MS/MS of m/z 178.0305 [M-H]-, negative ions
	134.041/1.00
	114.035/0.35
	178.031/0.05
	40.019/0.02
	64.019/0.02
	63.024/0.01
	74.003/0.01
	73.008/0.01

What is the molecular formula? C9H6FNO2. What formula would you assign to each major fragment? 134.041 C8H5FN-, 114.035 C8H4N-. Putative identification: 4-FLUORO-1H-INDOLE-3-CARBOXYLIC ACID. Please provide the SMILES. O=C(O)c1c[nH]c2cccc(F)c12. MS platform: Orbitrap ID-X, MSn scans merged into one pseudo-MS2. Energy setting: stepped or merged NCE 20/30/40/60.
